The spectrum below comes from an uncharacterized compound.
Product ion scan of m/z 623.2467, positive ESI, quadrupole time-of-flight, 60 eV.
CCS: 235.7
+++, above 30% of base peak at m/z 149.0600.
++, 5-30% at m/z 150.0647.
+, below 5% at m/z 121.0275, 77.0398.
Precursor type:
[2M+H]+
Monoisotopic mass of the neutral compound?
311.1191
Identify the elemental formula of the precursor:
C30H43N2O8S2+
Which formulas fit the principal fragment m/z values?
149.0600 C9H9O2+; 121.0275 C7H5O2+
Assign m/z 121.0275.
C7H5O2+
Class-specific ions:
77.0398 = phenyl
Which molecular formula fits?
C15H21NO4S
Ring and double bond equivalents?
6
Groups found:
amide, sulfone, benzene ring, piperidine
Suggested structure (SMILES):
CCOc1cccc(C(=O)N2CCCC(S(C)(=O)=O)C2)c1
What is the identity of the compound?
1-(3-ethoxybenzoyl)-3-methanesulfonylpiperidine
